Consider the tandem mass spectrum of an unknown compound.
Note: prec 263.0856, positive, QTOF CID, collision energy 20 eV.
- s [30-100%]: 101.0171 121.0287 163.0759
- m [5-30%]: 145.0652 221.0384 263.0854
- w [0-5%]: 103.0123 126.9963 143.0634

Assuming [M+H]+, what neutral mass results? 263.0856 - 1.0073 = 262.0783 Da.
Within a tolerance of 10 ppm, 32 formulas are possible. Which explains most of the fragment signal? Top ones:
C10H15FN2O3S -1.6 ppm, 87%
C13H14N2O2S +2.8 ppm, 98%
C6H17ClFN4O2P +8.2 ppm, 79%
We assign C13H14N2O2S, which fits the MS/MS peaks best (+2.8 ppm; RDBE = 8).
Can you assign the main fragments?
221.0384 C10H9N2O2S+, loss of propene (C3H6)
163.0759 C10H11O2+, loss of C3H4N2S
145.0652 C10H9O+, loss of C3H6N2OS
126.9963 C4H3N2OS+, loss of C9H12O
121.0287 C7H5O2+, loss of C6H10N2S
101.0171 C3H5N2S+, loss of C10H10O2
It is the C13H14N2O2S compound drawn as c1ccc(C(=O)Nc2nccs2)c(OC(C)C)c1.
